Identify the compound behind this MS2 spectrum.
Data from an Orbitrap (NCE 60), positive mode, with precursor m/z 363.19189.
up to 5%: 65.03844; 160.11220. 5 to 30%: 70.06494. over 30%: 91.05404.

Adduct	[M+H]+
Neutral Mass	362.1842
Diagnostic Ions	91.05404 = benzyl/tropylium; 70.06494 = pyrrolinium (proline/pyrrolidine immonium)
Formula	C19H26N2O5
Groups	carboxylic acid; amide; carbamate; benzene ring; pyrrolidine
Smiles	c1cccc(COC(=O)N2CCCC2C(=O)NC(CC(C)C)C(=O)O)c1
Name	Prolylleucine
